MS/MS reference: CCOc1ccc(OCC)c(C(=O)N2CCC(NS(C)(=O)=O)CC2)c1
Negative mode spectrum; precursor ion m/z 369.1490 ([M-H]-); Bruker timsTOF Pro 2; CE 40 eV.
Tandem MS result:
strong (>30%): 93.998 311.071 136.053 120.013 339.103 369.150 164.048 310.063 206.082 78.987 178.051
medium (5-30%): 325.087 208.098 261.124 232.084 216.067 108.022 233.097 233.091 63.963
Ion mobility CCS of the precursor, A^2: 197.3
